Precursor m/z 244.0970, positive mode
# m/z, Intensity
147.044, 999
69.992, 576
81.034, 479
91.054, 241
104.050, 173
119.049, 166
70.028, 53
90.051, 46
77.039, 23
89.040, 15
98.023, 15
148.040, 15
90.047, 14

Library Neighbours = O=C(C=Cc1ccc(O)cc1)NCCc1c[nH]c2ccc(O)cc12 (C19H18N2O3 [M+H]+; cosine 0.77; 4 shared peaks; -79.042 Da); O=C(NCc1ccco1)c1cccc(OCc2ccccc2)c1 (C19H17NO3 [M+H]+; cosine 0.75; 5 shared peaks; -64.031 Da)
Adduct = [M+H]+
Formula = C14H13NO3
Fragments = 147.044 C9H7O2+, 119.049 C8H7O+, 104.050 C7H6N+, 91.054 C7H7+, 81.034 C5H5O+
Diagnostic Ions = 91.054 = benzyl/tropylium; 77.039 = phenyl
Groups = amide; benzene ring; furan
Smiles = O=C(NCc1ccco1)c1ccc2c(c1)CCO2
Instrument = Bruker timsTOF Pro 2
Collision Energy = 40 eV
Ccs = 153.5
